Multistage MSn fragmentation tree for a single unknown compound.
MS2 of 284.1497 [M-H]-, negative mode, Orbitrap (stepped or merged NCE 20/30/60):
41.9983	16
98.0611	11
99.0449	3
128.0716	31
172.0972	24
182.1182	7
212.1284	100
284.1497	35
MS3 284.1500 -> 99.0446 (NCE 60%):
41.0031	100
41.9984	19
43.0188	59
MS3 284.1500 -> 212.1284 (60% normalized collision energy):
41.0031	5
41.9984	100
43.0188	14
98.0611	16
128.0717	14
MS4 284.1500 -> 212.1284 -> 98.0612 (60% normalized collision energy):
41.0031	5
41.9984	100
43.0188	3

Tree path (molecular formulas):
C14H22NO5- -(C9H15NO3)-> C5H7O2-
C14H22NO5- -(C3H4O2)-> C11H18NO3- -(C6H10O2)-> C5H8NO-
- Give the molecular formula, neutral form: C14H23NO5
- Propose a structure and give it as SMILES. C1CCC(C(=O)N(CCC(=O)O)CC2CCCO2)CO1
